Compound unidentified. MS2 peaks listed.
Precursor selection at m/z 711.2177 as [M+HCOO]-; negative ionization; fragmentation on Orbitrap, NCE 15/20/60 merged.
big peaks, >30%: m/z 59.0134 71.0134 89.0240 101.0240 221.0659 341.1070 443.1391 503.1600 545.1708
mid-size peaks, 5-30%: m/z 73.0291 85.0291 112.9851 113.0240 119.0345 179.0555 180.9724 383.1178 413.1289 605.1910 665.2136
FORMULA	C24H42O21
CLASS	Organic oxygen compounds > Organooxygen compounds > Carbohydrates and carbohydrate conjugates
GROUPS	alcohol, glycoside
SMILES	OCC1OC(OCC2OC(OCC3OC(OCC4OC(O)C(O)C(O)C4O)C(O)C(O)C3O)C(O)C(O)C2O)C(O)C(O)C1O
NAME	Isomaltotetraose
